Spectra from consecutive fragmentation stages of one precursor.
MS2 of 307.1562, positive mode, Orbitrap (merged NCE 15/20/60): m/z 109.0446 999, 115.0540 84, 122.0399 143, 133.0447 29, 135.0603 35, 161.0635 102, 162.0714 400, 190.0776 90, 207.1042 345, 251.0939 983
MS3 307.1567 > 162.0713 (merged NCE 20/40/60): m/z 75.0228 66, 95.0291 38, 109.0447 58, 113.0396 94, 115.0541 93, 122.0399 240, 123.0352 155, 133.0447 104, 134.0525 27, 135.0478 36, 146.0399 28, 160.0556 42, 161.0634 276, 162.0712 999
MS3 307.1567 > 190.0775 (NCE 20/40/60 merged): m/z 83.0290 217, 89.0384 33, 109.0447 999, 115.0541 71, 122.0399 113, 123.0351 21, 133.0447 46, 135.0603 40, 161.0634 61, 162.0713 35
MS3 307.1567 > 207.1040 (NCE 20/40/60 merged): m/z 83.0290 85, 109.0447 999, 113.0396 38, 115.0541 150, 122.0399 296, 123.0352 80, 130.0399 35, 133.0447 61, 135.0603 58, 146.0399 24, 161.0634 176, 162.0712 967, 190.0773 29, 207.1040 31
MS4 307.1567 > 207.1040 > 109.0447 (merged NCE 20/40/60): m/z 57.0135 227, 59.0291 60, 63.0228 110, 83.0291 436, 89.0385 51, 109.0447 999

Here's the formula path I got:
C15H20FN4O2+ -(C5H11NO2)-> C10H9FN3+
C15H20FN4O2+ -(C5H8O2)-> C10H12FN4+ -(C3H6N4)-> C7H6F+
Ion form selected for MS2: [M+H]+. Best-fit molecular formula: C15H19FN4O2. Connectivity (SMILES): n1nc(CNC(=O)OC(C)(C)C)cn1Cc1ccccc1F.
